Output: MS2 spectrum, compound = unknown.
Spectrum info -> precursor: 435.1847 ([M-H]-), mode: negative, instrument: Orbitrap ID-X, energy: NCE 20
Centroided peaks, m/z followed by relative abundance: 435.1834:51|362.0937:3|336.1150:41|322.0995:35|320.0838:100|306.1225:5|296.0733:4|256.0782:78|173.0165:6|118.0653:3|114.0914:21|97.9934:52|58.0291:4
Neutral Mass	436.1933
Formula	C24H28N4O2S
Rdbe	13
Groups	amide, thioether, benzene ring, imidazole
Smiles	Cc1ccc(CNC(=O)c2ccc(-n3ccnc3SCC(=O)NC(C)(C)C)cc2)cc1
